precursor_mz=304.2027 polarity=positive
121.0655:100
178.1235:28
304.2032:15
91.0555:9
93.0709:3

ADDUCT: [M+H]+
FORMULA: C17H25N3O2
FRAGMENTS: 178.1235 C11H16NO+, 121.0655 C8H9O+, 91.0555 C7H7+
GROUPS: methoxy, secondary amine, benzene ring
SMILES: COc1ccccc1CNC(C)(C)c1noc(C(C)(C)C)n1
NAME: [2-(5-tert-butyl-1,2,4-oxadiazol-3-yl)propan-2-yl][(2-methoxyphenyl)methyl]amine
INSTRUMENT: Bruker timsTOF Pro 2
COLLISION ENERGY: 20 eV
CCS: 177.4
